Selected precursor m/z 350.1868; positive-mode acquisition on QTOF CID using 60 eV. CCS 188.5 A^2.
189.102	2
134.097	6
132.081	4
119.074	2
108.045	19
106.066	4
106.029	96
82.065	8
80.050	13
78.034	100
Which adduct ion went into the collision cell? [M+H]+. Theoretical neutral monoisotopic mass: 349.1790. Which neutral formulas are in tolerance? C12H25FN7O2P (+1.1 ppm), C21H23N3O2 (+1.4 ppm), C18H24FN3O3 (-1.9 ppm), C10H26ClF2N7O2 (-2.7 ppm), C19H22F3N3 (+8.4 ppm); 39 CHNOPSFCl formulas within 10 ppm. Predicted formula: C21H23N3O2. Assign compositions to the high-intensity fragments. 108.045 C6H6NO+; 106.029 C6H4NO+; 78.034 C5H4N+. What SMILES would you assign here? CC1Cc2ccccc2N1C(=O)C1CCN(C(=O)c2cccnc2)CC1. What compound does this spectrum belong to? 2-methyl-1-[1-(pyridine-3-carbonyl)piperidine-4-carbonyl]-2,3-dihydro-1H-indole.
